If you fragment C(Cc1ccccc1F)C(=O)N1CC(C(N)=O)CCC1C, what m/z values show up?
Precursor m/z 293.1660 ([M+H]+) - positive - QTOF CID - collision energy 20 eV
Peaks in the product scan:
98.0967 22
114.0913 2
123.0609 11
126.0919 41
143.1185 100
151.0559 3
248.1453 27
276.1403 60
293.1665 42
Collision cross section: 161.1
